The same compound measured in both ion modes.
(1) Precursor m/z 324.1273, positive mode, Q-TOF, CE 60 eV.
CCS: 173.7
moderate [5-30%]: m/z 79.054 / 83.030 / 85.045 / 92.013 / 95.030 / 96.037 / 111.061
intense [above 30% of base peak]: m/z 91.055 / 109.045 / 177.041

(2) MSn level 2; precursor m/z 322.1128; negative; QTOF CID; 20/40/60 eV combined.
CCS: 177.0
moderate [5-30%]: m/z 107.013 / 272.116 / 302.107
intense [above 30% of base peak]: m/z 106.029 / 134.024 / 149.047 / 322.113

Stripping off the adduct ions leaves 323.1200 from 324.1273 as [M+H]+; 323.1201 from 322.1128 as [M-H]-.
Question: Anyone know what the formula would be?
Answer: C14H15F2N5O2
Question: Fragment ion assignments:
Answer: from the [M+H]+ precursor, 177.041 C7H5N4O2+; 109.045 C7H6F+; 95.030 C6H4F+; 91.055 C7H7+; 83.030 C5H4F+
Question: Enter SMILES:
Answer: c1(=O)c2[nH]nc(C(=O)NCC34CCCC3C4(F)F)c2ncn1C
